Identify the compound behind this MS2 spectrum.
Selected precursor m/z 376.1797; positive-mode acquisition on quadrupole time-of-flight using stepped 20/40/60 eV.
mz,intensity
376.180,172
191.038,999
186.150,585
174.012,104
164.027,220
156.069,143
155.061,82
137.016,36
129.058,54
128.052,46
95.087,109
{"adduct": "[M+H]+", "neutral_mass": "375.1714", "fragments": "191.038 C10H8ClN2+, 186.150 C10H20NO2+, 174.012 C10H5ClN+, 156.069 C10H8N2+, 128.052 C9H6N+, 95.087 C7H11+", "formula": "C20H26ClN3O2", "groups": "carboxylic acid, tertiary amine, benzene ring, pyrazole, aryl chloride", "smiles": "CCN(Cc1c[nH]nc1-c1cccc(Cl)c1)CC1CCC(C(=O)O)CC1"}
